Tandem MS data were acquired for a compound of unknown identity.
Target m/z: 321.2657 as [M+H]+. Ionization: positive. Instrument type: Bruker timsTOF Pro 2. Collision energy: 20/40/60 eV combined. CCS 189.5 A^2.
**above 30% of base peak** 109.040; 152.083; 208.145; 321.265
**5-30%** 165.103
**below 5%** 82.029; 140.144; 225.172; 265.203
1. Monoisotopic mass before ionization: 320.2576
2. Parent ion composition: C18H33N4O+
3. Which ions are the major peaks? 265.203 C14H25N4O+; 208.145 C11H18N3O+; 165.103 C9H13N2O+; 152.083 C7H10N3O+; 109.040 C5H5N2O+
4. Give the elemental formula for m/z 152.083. C7H10N3O+
5. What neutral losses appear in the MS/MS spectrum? C4H8 (butene) to 265.203
6. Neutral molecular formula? C18H32N4O
7. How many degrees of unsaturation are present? 5
8. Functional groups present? amide; secondary amine; pyrazole
9. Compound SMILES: Cc1c(C(=O)NCCNC2CCCCCC2)cnn1C(C)(C)C
